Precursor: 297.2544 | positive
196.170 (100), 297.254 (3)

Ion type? [M+H]+
Formula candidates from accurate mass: C17H32N2O2 (+2.5 ppm), C10H29FN8O (+7.7 ppm), C12H30F2N6 (-9.7 ppm)
Which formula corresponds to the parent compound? C17H32N2O2
Key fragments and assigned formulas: 196.170 C12H22NO+
Title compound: N,N-diethyl-1-{[(oxan-4-yl)methyl]amino}cyclohexane-1-carboxamide
Translate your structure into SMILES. CCN(CC)C(=O)C1(NCC2CCOCC2)CCCCC1
MS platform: Bruker timsTOF Pro 2
Energy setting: 20 eV
CCS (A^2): 175.6
